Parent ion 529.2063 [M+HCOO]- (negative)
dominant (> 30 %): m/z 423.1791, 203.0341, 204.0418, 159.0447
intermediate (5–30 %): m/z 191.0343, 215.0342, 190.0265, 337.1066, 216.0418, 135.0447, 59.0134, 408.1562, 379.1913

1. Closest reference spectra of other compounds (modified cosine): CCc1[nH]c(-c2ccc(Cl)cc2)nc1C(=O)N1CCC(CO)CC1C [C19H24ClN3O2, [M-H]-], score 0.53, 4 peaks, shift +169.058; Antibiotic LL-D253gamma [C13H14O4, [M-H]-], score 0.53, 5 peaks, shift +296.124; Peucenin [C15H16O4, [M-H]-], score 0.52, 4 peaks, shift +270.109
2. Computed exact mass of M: 484.2097
3. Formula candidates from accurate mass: C16H25F5N10O2 (-0.2 ppm), C28H33FO4S (-0.5 ppm), C19H32F4N6S2 (+3.1 ppm), C27H32O8 (-3.3 ppm); 137 CHNOPSFCl formulas within 5 ppm
4. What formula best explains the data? C27H32O8
5. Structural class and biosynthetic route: Terpenoids / Triterpenoids
6. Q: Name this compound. Chrodrimanin B
7. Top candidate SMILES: CC(=O)OC1c2c3c(cc(O)c2C(=O)OC1C)OC1(C)C(O)CC2C(C)(C)C(=O)C=CC2(C)C1C3
8. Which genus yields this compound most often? Talaromyces
9. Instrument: Orbitrap ID-X
10. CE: NCE 60%
